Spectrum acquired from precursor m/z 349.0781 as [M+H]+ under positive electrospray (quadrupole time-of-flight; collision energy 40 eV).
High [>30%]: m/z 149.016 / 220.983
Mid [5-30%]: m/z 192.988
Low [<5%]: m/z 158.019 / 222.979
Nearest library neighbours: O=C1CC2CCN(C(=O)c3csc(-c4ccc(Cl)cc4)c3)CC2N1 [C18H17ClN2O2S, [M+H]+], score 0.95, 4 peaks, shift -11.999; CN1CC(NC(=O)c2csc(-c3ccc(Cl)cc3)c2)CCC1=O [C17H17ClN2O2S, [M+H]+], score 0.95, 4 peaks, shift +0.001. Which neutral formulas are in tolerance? C9H15F3N4O5S (-2.0 ppm), C17H17ClN2O2S (+2.6 ppm), C12H19F3O4S2 (+9.0 ppm), C16H16ClF3O3 (-9.1 ppm); 117 CHNOPSFCl formulas within 10 ppm. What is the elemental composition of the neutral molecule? C17H17ClN2O2S. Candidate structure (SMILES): CCN(C(=O)c1csc(-c2ccc(Cl)cc2)c1)C1CCNC1=O.
